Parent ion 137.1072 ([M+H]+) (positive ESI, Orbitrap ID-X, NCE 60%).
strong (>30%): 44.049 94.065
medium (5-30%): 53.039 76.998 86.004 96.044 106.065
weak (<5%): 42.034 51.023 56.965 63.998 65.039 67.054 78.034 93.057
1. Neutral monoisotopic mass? 136.1000
2. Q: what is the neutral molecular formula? C8H12N2
3. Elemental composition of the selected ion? C8H13N2+
4. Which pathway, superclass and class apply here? Alkaloids / Nicotinic acid alkaloids
5. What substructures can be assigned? secondary amine; pyridine
6. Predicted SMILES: CNCCc1ccccn1
7. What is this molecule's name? betahistine
8. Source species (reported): Caenorhabditis elegans
